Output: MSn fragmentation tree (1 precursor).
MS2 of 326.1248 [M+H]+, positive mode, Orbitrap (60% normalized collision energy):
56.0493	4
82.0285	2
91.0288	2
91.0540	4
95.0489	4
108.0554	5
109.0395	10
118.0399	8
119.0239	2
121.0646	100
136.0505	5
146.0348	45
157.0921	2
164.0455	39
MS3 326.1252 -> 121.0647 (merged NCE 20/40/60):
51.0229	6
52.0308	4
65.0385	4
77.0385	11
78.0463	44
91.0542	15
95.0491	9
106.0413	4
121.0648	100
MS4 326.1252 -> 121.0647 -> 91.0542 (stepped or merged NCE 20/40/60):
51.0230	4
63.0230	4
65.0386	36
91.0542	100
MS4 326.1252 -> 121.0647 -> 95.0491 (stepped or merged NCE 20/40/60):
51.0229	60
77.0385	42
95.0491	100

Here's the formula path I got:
C16H16N5O3+ -(C8H7N5O2)-> C8H9O+ -(CH2O)-> C7H7+
C16H16N5O3+ -(C8H7N5O2)-> C8H9O+ -(C2H2)-> C6H7O+
Formula	C16H15N5O3
Smiles	O(C)c1ccc(CNC(=O)c2ccnc3c(C(N)=O)cnn23)cc1
